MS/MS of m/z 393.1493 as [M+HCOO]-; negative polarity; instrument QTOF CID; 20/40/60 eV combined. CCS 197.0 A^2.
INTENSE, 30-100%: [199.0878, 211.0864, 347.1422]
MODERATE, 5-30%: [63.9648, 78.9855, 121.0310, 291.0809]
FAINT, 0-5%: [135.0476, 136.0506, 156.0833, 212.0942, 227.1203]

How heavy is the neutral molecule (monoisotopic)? 348.1508
Possible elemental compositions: C13H27F2O6P (-0.7 ppm), C18H24N2O3S (+1.0 ppm), C14H27ClF2O5 (-1.2 ppm), C15H25FN2O4S (-2.3 ppm); 66 CHNOPSFCl formulas within 10 ppm
What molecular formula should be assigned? C18H24N2O3S
Precursor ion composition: C19H25N2O5S-
What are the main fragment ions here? 347.1422 C18H23N2O3S-; 291.0809 C14H15N2O3S-; 227.1203 C14H15N2O-; 211.0864 C13H11N2O-; 199.0878 C12H11N2O-; 135.0476 C5H11O2S-; 78.9855 CH3O2S-
Proposed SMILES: CC(C)(C)S(=O)(=O)CCNC(=O)NCc1ccc2ccccc2c1
